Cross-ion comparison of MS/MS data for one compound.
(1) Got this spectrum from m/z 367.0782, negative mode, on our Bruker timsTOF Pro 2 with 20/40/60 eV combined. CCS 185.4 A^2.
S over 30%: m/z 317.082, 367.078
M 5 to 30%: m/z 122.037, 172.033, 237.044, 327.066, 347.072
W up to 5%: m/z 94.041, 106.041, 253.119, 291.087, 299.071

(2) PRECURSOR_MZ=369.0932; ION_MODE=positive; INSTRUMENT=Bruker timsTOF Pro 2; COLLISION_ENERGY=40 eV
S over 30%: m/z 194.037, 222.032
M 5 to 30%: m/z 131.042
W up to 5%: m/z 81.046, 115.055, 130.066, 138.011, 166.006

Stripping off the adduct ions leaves 368.0855 from 367.0782 as [M-H]-, 368.0859 from 369.0932 as [M+H]+.
FORMULA: C16H15ClF2N4O2
FRAGMENTS: from the [M+H]+ precursor, 222.032 C11H9ClNO2+, 131.042 C5H5F2N2+
SMILES: O=C(NCc1nccn1C(F)F)c1cc(N2CCCC2=O)ccc1Cl
